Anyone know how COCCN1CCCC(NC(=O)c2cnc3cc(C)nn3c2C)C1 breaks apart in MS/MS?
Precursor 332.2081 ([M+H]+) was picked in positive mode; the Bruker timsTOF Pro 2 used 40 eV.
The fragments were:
174.067	100
142.123	21
257.140	7
110.097	7
146.072	6
84.081	5
108.056	3
147.056	2
133.040	2
